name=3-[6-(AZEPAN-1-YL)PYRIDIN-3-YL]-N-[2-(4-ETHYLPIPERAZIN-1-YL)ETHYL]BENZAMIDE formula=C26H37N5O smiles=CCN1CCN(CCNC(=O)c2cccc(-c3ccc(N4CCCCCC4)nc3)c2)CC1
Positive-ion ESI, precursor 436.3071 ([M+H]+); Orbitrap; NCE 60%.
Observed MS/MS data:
>30%: 322.1915 [C20H24N3O+]
5-30%: 84.0807 [C5H10N+] / 115.1230 [C6H15N2+] / 251.1545 [C17H19N2+] / 279.1496 [C18H19N2O+] / 279.1861
<5%: 141.1388 [C8H17N2+] / 169.0761 [C11H9N2+] / 194.0841 [C13H10N2+] / 197.1073 [C13H13N2+] / 208.0998 [C14H12N2+] / 209.1073 [C14H13N2+] / 223.1231 [C15H15N2+] / 235.1355 [C17H17N+] / 283.1449
